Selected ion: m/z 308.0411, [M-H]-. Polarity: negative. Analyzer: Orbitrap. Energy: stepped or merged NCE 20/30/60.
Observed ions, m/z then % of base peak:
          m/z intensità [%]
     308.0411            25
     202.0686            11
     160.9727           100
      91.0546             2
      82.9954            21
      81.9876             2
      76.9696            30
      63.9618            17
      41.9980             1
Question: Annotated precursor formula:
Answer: C14H14NO3S2-
Question: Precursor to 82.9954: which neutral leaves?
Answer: C10H11NO3S
Question: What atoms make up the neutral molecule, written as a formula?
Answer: C14H15NO3S2
Question: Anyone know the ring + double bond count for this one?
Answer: 8
Question: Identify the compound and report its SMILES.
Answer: O=C(CS(=O)(=O)c1cccs1)NCCc1ccccc1
